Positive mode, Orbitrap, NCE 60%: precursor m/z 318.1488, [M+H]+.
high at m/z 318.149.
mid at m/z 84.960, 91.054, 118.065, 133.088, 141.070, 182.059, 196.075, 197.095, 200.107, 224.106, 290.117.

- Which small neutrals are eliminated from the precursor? C2H4 (ethylene) to 290.117
- Predicted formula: C18H20FNO3
- 2D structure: Cc1cc(C)cc(OCC(=O)NCCOc2ccc(F)cc2)c1
